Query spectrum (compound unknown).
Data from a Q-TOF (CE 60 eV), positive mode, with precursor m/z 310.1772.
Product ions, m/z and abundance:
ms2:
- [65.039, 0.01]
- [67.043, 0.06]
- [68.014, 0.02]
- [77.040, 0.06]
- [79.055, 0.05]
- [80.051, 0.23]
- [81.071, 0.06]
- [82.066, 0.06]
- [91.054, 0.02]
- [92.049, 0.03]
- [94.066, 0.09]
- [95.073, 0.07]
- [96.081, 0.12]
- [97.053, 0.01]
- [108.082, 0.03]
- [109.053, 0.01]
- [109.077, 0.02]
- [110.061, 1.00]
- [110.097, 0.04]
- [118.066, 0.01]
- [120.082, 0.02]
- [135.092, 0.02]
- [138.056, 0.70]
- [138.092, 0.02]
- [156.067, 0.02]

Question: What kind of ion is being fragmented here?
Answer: [M+H]+
Question: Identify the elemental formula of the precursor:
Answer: C15H24N3O4+
Question: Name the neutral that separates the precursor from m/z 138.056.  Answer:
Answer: C8H16N2O2
Question: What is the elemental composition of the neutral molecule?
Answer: C15H23N3O4
Question: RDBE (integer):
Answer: 6
Question: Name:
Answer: 2-[3-hydroxy-1-(2-propyl-1,3-oxazole-4-carbonyl)piperidin-3-yl]-N-methylacetamide
Question: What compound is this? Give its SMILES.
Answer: C(C(=O)NC)C1(O)CCCN(C(=O)c2coc(CCC)n2)C1
